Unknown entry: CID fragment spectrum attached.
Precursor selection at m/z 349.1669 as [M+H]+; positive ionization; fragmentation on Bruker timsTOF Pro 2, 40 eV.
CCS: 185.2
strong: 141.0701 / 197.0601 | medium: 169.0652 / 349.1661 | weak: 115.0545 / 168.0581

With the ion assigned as [M+H]+, the free molecule has mass 349.1669 - 1.0073 = 348.1596.
Against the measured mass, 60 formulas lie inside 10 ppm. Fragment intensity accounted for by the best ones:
C17H21FN4O3 -0.4 ppm, 100%
C13H20N10S +0.9 ppm, 100%
C18H25N2O3P -1.9 ppm, 100%
C20H20N4O2 +2.9 ppm, 100%
C15H21ClN8 +5.3 ppm, 100%
C20H20N4O2 or C13H20N10S? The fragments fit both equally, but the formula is C20H20N4O2 (+2.9 ppm, RDBE 13).
What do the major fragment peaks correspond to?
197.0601 C13H9O2+, loss of C7H12N4
169.0652 C12H9O+, loss of C8H12N4O
141.0701 C11H9+, loss of C9H12N4O2
So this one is 3-ethyl-7-(3-phenoxybenzoyl)-5H,6H,7H,8H-[1,2,4]triazolo[4,3-a]pyrazine, C20H20N4O2, with SMILES CCc1nnc2n1CCN(C(=O)c1cccc(Oc3ccccc3)c1)C2.
